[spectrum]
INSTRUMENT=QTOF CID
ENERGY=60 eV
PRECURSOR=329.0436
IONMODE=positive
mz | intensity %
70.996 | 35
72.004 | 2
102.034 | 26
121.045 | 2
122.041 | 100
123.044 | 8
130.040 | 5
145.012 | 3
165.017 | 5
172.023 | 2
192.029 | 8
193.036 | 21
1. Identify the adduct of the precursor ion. [M+H]+
2. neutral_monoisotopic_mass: 328.0352
3. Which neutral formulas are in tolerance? C8H15ClF2O9 (-2.9 ppm), C13H13FN2O3S2 (+3.5 ppm), C8H17ClF3N2O2PS (-7.8 ppm); 114 CHNOPSFCl formulas within 10 ppm
4. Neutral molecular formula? C13H13FN2O3S2
5. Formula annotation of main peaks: 192.029 C10H7FNS+
6. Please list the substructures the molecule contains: amide; sulfone; benzene ring; thiazole; aryl fluoride
7. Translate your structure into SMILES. CNC(=O)CS(=O)(=O)Cc1csc(-c2ccccc2F)n1
